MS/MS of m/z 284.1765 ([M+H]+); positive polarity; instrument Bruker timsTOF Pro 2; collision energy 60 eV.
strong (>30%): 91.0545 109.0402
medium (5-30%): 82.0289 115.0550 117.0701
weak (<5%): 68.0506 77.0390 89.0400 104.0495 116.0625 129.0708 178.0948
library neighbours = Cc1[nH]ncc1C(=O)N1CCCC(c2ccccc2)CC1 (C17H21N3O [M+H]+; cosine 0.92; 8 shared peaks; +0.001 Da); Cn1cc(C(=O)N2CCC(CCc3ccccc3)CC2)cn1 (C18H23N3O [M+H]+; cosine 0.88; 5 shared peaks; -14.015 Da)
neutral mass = 283.1685
formula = C17H21N3O
fragments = 117.0701 C9H9+; 115.0550 C9H7+; 109.0402 C5H5N2O+; 91.0545 C7H7+; 82.0289 C4H4NO+
diagnostic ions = 91.0545 = benzyl/tropylium
rdbe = 9
smiles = Cc1[nH]ncc1C(=O)N1CCC(c2ccccc2)C(C)C1
